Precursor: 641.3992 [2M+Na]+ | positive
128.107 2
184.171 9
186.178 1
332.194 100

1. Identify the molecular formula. C16H27N3O3
2. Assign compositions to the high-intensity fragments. 332.194 C16H27N3NaO3+; 184.171 C11H22NO+
3. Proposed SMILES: Cc1cc(NC(=O)C(C)N2CCC(OCC(C)C)CC2)no1
4. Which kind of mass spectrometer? Bruker timsTOF Pro 2
5. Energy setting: stepped 20/40/60 eV
6. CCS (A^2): 287.3
